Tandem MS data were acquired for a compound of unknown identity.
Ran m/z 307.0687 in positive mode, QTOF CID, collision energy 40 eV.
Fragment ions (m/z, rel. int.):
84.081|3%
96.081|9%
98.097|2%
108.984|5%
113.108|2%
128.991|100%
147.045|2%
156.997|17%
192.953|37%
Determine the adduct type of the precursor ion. [M+H]+
Formula, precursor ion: C12H17ClFN2O2S+
Formula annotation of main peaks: 192.953 C6H3ClFO2S+; 128.991 C6H3ClF+; 96.081 C6H10N+
For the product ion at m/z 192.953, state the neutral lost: C6H14N2
Identify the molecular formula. C12H16ClFN2O2S
RDB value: 5
Putative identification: {[1-(3-chloro-5-fluorobenzenesulfonyl)azetidin-3-yl]methyl}dimethylamine
Deduced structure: CN(C)CC1CN(S(=O)(=O)c2cc(F)cc(Cl)c2)C1
